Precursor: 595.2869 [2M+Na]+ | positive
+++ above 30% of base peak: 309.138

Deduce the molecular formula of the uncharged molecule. C17H19FN2O. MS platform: Bruker timsTOF Pro 2. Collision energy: 20 eV. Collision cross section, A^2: 240.6.
